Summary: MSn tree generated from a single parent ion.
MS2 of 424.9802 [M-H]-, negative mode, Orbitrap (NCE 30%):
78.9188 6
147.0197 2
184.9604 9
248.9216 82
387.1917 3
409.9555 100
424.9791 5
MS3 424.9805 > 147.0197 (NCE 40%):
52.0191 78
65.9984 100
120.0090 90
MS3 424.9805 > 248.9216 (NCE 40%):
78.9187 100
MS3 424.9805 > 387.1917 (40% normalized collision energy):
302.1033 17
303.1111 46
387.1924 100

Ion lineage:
C16H14BrN2O5S- -(C9H8N2O2)-> C7H6BrO3S-
So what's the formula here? C16H15BrN2O5S. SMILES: COc1cc2onc(C)c2cc1NS(=O)(=O)c1cc(Br)ccc1OC.
